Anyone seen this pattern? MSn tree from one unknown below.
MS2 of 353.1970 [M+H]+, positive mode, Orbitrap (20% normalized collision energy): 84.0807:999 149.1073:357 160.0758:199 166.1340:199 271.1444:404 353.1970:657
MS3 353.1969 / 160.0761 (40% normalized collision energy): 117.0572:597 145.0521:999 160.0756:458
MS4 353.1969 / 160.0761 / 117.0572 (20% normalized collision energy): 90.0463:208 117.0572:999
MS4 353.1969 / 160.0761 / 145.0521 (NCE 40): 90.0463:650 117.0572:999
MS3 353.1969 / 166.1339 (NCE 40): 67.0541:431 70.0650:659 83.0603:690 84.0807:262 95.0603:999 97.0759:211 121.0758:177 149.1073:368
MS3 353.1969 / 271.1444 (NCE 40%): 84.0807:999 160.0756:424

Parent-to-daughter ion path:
C20H25N4O2+, minus C10H15N3O gives C10H10NO+, minus C2H3O gives C8H7N+
C20H25N4O2+, minus C10H15N3O gives C10H10NO+, minus CH3 gives C9H7NO+
C20H25N4O2+, minus C11H9NO2 gives C9H16N3+
C20H25N4O2+, minus C4H6N2 gives C16H19N2O2+
Which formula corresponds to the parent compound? C20H24N4O2. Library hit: 2-(5-methoxy-1H-indol-3-yl)-1-[2-(1-methyl-1H-pyrazol-5-yl)piperidin-1-yl]ethan-1-one. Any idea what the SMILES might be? COc1ccc2[nH]cc(CC(=O)N3CCCCC3c3ccnn3C)c2c1.
